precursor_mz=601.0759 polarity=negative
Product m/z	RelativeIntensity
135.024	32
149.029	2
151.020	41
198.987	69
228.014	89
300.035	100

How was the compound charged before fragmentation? [2M-H]-
Deduce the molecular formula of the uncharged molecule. C12H12FNO5S
What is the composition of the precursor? C24H23F2N2O10S2-
Major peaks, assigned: 300.035 C12H11FNO5S-; 228.014 C9H7FNO3S-; 198.987 C8H4FO3S-
Moieties: carboxylic acid, sulfonamide, benzene ring, furan, aryl fluoride
SMILES: CC(C(=O)O)N(C)S(=O)(=O)c1cc2cc(F)ccc2o1
Instrument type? Bruker timsTOF Pro 2
Energy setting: 40 eV
CCS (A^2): 218.6
